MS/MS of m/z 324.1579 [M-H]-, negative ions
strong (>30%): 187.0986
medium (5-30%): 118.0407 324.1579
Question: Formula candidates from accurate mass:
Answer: C16H19N7O (+0.2 ppm), C13H28NO6P (-0.8 ppm), C16H27N3S2 (+1.7 ppm), C13H25F2N3O2S (+5.0 ppm); 18 CHNOPSFCl formulas within 5 ppm
Question: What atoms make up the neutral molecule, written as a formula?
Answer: C16H19N7O
Question: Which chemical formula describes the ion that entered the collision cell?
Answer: C16H18N7O-
Question: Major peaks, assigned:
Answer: 187.0986 C10H11N4-, 118.0407 C6H4N3-
Question: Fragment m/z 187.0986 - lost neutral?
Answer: C6H7N3O
Question: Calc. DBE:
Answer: 11
Question: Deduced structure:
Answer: CCn1cc(NC(=O)N2CCN(c3ccc(C#N)cn3)CC2)cn1
Question: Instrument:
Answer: Orbitrap ID-X
Question: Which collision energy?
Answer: merged NCE 15/20/60
